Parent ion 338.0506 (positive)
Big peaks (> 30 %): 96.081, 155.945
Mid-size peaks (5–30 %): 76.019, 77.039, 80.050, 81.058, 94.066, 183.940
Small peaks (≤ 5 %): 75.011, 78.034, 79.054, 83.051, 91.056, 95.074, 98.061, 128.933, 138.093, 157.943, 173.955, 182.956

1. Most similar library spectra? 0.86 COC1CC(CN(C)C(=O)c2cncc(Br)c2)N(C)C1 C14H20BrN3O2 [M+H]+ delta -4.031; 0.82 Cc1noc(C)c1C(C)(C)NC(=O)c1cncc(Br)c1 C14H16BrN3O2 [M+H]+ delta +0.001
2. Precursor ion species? [M+H]+
3. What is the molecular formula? C14H16BrN3O2
4. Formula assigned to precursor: C14H17BrN3O2+
5. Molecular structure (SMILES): Cc1noc(C)c1C(C)(C)NC(=O)c1ccc(Br)cn1
6. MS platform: Bruker timsTOF Pro 2
7. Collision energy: 60 eV
8. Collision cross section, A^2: 255.1
